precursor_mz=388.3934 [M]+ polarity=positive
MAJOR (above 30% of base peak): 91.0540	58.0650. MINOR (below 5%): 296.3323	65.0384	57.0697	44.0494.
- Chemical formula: C27H50N+
- Determine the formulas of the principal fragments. 296.3323 C20H42N+, 91.0540 C7H7+, 58.0650 C3H8N+
- What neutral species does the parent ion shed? C7H8 (toluene) to 296.3323
- Characteristic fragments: 91.0540 = benzyl/tropylium, 58.0650 = dimethyliminium
- Chemical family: Benzenoids > Benzene and substituted derivatives > Phenylmethylamines
- What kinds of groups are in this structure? quaternary ammonium; benzene ring; long alkyl chain
- Name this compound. N-Benzyldimethylstearyl ammonium
- Give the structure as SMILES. C(CCCCCCCCCC)CCCCCCC[N+](C)(C)Cc1ccccc1
- Which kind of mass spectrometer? Orbitrap ID-X
- Which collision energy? 60% (normalized)
